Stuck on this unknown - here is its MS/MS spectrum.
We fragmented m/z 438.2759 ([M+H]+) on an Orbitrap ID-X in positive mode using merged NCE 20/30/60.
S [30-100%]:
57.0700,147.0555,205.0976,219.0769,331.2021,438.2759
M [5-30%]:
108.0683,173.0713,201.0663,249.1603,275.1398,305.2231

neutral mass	437.2678
diagnostic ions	57.0700 = butyl cation
formula	C26H35N3O3
rdbe	11
smiles	c1(N(CC(C)C)CC(C)C)ccc(C2CC2C(=O)O)cc1NC(=O)Nc1ccc(C)cc1
name	IDO-IN-4
